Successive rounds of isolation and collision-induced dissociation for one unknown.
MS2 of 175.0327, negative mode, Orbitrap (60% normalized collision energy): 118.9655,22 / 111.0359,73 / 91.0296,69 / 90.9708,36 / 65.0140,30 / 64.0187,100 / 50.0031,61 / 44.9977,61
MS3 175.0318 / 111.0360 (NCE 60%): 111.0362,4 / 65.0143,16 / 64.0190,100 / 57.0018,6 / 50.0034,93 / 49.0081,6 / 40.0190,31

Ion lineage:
C6H5F2N2O2-, minus CHFO2 gives C5H4FN2-
Which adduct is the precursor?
[M-H]-
Determine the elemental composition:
C6H6F2N2O2
Tentative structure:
c1cn(CC(=O)O)nc1C(F)F
